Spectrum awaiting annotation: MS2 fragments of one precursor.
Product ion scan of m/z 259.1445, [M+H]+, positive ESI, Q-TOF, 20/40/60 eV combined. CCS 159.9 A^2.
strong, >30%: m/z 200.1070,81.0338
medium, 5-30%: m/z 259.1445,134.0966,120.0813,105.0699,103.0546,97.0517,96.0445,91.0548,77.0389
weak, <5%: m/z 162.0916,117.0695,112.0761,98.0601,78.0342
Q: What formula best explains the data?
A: C15H18N2O2
Q: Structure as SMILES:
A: CN(Cc1ccco1)C(=O)C(N)Cc1ccccc1
Q: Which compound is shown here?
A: (2S)-2-amino-N-[(furan-2-yl)methyl]-N-methyl-3-phenylpropanamide
